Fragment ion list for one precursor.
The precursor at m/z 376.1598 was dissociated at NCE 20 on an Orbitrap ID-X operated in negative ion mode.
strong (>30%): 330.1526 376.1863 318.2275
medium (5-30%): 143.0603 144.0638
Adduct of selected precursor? [M+Cl]-
Molecular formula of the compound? C20H24FN3O
Which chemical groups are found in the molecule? lactam, tertiary amine, aniline nitrogen, benzene ring, aryl fluoride
In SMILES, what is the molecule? CCN(CC)CCN1C(=O)c2ccccc2NC1c1cccc(F)c1
